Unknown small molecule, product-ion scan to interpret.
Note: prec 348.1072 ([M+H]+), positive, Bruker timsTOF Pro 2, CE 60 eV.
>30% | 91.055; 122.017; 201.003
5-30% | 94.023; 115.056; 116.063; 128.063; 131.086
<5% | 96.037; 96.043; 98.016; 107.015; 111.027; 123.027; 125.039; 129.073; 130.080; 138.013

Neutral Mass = 347.0991
Formula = C18H18FNO3S
Smiles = CS(=O)(=O)c1ccc(F)c(C(=O)N2CCCC2c2ccccc2)c1
